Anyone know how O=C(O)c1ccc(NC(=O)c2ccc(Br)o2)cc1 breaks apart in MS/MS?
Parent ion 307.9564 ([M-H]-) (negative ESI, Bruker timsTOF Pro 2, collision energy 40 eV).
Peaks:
78.9190 100 Br-
92.0510 11 C6H6N-
118.0303 23 C7H4NO-
136.0398 3 C7H6NO2-
162.0186 7 C8H4NO3-
